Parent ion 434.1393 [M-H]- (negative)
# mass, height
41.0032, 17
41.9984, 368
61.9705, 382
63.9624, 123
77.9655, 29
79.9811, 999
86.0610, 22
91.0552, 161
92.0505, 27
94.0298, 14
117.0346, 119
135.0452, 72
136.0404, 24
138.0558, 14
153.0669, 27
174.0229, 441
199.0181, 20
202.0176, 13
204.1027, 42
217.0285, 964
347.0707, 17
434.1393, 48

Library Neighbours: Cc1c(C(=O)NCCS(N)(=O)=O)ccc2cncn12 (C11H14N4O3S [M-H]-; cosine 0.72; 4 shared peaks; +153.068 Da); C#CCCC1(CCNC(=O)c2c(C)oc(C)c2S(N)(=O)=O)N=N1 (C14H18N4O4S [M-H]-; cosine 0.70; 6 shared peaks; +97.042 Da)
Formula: C20H25N3O6S
Groups: amide, sulfonamide, benzene ring, morpholine, furan
Smiles: Cc1oc(C)c(S(N)(=O)=O)c1C(=O)NCC(C(=O)N1CCOCC1)c1ccccc1
Instrument: Orbitrap ID-X, MSn scans merged into one pseudo-MS2
Collision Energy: NCE 20/30/40/60 merged
